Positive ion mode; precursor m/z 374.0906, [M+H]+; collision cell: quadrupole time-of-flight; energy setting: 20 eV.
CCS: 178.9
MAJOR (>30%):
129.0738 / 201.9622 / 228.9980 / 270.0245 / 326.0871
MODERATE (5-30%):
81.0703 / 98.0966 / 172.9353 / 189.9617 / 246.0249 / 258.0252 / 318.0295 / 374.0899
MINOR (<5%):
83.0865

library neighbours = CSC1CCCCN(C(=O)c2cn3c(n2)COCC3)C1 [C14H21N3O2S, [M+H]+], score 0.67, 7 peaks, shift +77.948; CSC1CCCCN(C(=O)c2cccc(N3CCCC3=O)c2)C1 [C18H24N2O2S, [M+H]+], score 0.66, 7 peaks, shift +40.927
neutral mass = 373.0823
formula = C15H24BrN3OS
precursor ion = C15H25BrN3OS+
smiles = CSCC1(CCNC(=O)c2nn(C(C)(C)C)cc2Br)CC1
